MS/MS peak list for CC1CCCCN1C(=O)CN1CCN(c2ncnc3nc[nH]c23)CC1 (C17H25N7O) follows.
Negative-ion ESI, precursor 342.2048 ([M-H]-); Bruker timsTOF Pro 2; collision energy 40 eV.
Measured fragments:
                m/z  Relative intensity
            342.205                 999
            215.106                 270
            187.073                 178
            160.063                 147
            146.047                 126
            134.047                 104
            133.039                  77
            161.070                  72
            173.071                  49
            158.047                  44
            132.044                  43
            148.063                  39
            162.078                  36
